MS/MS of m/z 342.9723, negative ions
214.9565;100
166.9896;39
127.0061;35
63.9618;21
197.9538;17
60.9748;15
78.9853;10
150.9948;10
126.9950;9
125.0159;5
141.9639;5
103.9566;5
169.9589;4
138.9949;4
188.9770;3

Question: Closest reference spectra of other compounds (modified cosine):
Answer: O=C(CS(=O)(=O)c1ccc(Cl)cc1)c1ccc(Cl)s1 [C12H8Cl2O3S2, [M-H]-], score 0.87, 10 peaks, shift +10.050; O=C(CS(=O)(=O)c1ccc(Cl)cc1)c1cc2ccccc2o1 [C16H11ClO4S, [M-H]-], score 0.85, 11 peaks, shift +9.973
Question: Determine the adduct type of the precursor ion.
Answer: [M-H]-
Question: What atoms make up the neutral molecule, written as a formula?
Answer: C13H10Cl2N2O3S
Question: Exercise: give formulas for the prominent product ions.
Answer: 214.9565 C8H4ClO3S-; 78.9853 CH3O2S-; 63.9618 O2S-; 60.9748 CHOS-
Question: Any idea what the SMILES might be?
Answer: O=C(CS(=O)(=O)c1ccc(Cl)cc1)Nc1ccc(Cl)cn1
Question: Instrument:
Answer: Orbitrap ID-X
Question: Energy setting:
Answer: NCE 60%
